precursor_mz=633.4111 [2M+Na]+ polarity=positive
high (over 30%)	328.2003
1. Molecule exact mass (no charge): 305.2103
2. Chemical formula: C17H27N3O2
3. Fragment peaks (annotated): 328.2003 C17H27N3NaO2+
4. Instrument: Bruker timsTOF Pro 2
5. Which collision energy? 20 eV
6. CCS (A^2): 258.9
